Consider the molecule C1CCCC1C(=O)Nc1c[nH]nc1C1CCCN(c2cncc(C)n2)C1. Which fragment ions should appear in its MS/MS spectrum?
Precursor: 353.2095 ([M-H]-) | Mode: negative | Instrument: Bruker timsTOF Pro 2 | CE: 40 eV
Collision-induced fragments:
strong (>30%): 108.057 [C5H6N3-] 232.146 [C13H18N3O-]
medium (5-30%): 136.088 [C7H10N3-] 244.145 [C14H18N3O-] 353.210 [C19H25N6O-]
weak (<5%): 108.021 [C4H2N3O-] 112.077 [C6H10NO-] 148.087 [C8H10N3-] 177.091 214.136 [C13H16N3-]
Ion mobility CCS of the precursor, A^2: 194.4
